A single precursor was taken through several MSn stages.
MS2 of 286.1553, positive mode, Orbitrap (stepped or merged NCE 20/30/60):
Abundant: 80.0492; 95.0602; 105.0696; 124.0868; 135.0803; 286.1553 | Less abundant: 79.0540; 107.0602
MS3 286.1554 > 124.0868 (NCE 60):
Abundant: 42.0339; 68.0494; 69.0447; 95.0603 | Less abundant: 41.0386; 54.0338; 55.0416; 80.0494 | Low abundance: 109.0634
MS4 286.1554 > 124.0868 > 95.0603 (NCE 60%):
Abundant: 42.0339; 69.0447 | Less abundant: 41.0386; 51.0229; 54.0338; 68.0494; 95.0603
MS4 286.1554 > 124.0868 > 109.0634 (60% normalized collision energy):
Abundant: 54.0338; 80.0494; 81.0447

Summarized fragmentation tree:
C16H20N3O2+ -(C10H10O2)-> C6H10N3+ -(CH3N)-> C5H7N2+
C16H20N3O2+ -(C10H10O2)-> C6H10N3+ -(CH3)-> C5H7N3+
Ion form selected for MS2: [M+H]+. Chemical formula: C16H19N3O2. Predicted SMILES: c12[nH]ncc1CN(C(=O)C(C)c1cccc(OC)c1)CC2.
